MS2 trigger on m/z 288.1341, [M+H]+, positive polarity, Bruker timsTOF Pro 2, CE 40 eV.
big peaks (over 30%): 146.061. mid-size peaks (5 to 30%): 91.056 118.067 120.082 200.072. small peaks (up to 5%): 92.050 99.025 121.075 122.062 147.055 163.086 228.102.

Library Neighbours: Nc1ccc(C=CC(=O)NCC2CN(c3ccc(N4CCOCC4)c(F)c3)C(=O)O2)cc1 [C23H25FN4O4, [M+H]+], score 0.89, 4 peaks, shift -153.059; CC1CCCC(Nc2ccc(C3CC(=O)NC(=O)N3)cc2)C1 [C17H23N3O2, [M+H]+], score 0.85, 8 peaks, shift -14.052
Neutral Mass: 287.1270
Formula: C15H17N3O3
Fragments: 200.072 C12H10NO2+; 147.055 C8H7N2O+; 146.061 C9H8NO+; 122.062 C7H8NO+; 121.075 C7H9N2+; 120.082 C8H10N+; 118.067 C8H8N+; 91.056 C7H7+
Smiles: O=C1CC(c2ccc(NC(=O)C3CCC3)cc2)NC(=O)N1
